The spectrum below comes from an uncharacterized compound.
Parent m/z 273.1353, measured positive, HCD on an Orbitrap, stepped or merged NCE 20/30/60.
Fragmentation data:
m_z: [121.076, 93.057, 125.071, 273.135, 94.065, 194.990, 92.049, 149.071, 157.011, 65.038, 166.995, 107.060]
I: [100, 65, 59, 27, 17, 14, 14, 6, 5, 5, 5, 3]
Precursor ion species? [M+H]+. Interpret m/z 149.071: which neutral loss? C6H8N2O. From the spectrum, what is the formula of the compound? C14H16N4O2. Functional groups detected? amide; pyridine; pyrazole. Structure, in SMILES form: O=C(NOCc1cccnc1)C1CCCc2cn[nH]c21.
